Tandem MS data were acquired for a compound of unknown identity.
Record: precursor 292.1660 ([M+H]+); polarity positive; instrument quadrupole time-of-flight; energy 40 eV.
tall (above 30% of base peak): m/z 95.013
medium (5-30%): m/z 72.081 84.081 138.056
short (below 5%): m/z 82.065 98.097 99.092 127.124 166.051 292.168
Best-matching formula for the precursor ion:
C15H22N3O3+
Propose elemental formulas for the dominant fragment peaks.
138.056 C7H8NO2+, 95.013 C5H3O2+, 84.081 C5H10N+
Precursor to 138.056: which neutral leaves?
C8H14N2O
Chemical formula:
C15H21N3O3
Calc. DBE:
7
Structural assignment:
CC(NC(=O)c1ccoc1)C(=O)N1CCN2CCC1CC2
Proper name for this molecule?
N-(1-{1,4-diazabicyclo[3.2.2]nonan-4-yl}-1-oxopropan-2-yl)furan-3-carboxamide
